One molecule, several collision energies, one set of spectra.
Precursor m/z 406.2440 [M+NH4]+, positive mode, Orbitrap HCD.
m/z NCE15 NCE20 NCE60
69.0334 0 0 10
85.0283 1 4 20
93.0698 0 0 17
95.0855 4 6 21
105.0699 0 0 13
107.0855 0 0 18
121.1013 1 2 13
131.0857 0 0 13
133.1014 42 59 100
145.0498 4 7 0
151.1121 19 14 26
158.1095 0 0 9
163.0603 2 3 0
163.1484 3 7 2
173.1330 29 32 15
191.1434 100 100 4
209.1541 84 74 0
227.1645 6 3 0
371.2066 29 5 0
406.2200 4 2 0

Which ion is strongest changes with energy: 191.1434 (C13H19O+) at the low end, 133.1014 (C10H13+) at the high end.
Q: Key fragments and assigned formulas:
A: 371.2066 C19H31O7+, 209.1541 C13H21O2+, 191.1434 C13H19O+, 173.1330 C13H17+, 151.1121 C10H15O+, 133.1014 C10H13+, 131.0857 C10H11+, 121.1013 C9H13+
Q: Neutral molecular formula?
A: C19H32O8
Q: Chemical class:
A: Lipids and lipid-like molecules > Prenol lipids > Terpene glycosides
Q: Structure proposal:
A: CC(=O)CCC1=C(C)C(OC2OC(CO)C(O)C(O)C2O)C(O)CC1(C)C
